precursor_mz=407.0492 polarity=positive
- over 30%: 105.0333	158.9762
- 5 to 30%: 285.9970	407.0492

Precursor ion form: [M+H]+
Formula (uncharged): C18H16Cl2N4OS
double_bond_equivalents: 12
What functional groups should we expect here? amide; thioether; benzene ring; aryl chloride
Give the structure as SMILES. Cn1c(CNC(=O)c2ccccc2)nnc1SCc1ccc(Cl)c(Cl)c1
Instrument: Orbitrap ID-X
CE: 30% (normalized)
